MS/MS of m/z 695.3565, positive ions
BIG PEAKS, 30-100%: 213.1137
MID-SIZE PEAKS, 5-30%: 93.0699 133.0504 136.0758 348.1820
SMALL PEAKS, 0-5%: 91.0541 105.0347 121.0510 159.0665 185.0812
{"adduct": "[2M+H]+", "neutral_mass": "347.1746", "formula": "C20H21N5O", "groups": "amide, nitrile, benzene ring, piperidine, pyrrolidine", "smiles": "CN(C(=O)c1ccccc1)C1CC2CCC(C1)N2c1cnc(C#N)cn1", "instrument": "Bruker timsTOF Pro 2", "collision_energy": "60 eV", "ccs": "246.5"}
